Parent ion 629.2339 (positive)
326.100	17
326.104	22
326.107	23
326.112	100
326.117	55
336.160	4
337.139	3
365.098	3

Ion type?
[2M+Na]+
Which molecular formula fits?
C15H17N3O4
Instrument:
Bruker timsTOF Pro 2
CE:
40 eV
CCS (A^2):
224.6
